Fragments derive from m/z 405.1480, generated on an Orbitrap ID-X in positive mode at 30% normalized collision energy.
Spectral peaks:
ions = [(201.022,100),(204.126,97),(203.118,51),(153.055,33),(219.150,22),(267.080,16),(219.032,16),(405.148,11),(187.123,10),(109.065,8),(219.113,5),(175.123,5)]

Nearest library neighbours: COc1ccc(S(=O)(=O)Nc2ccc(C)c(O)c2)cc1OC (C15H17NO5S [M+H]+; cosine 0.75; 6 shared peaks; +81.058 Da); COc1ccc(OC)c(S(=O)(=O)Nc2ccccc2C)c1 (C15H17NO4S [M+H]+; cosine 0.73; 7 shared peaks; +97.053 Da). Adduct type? [M+H]+. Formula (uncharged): C20H24N2O5S. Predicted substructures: lactam; methoxy; aniline nitrogen; sulfonamide; benzene ring. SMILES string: COc1ccc(S(=O)(=O)Nc2ccc(C)c(N3CCCCC3=O)c2)c(OC)c1.
